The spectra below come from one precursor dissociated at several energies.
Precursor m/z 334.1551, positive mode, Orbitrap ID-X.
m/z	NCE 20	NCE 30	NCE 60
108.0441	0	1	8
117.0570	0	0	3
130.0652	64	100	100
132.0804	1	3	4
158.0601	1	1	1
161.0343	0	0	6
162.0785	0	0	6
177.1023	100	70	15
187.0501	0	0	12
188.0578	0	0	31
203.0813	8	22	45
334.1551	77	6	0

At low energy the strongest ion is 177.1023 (C10H13N2O+), but at high energy 130.0652 (C9H8N+) outgrows it.
Question: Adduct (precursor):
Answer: [M+H]+
Question: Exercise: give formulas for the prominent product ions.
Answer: 203.0813 C11H11N2O2+; 188.0578 C10H8N2O2+; 187.0501 C10H7N2O2+; 177.1023 C10H13N2O+; 130.0652 C9H8N+
Question: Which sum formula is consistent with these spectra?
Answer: C20H19N3O2
Question: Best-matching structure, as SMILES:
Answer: CC(C)c1nc2cc(NC(=O)Cc3c[nH]c4ccccc34)ccc2o1
